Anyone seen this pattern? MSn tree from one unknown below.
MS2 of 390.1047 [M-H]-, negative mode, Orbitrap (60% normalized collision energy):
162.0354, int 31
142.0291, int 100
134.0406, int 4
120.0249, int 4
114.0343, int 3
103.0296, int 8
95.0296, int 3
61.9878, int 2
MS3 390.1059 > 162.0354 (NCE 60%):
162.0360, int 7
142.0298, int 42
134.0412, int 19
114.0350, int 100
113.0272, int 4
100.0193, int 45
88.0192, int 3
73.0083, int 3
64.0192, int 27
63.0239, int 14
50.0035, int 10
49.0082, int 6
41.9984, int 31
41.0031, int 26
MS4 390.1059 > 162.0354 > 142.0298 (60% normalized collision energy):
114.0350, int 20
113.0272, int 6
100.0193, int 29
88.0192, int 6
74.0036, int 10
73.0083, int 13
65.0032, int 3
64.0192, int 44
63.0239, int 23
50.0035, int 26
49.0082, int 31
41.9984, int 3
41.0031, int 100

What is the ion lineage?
C22H14F2N3O2- -(C10H10F2N2O2)-> C12H4N-
1. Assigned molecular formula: C22H15F2N3O2
2. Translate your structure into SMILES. O=C(NC(c1cccc(F)c1)c1ccccn1)c1cc(=O)[nH]c2ccc(F)cc12
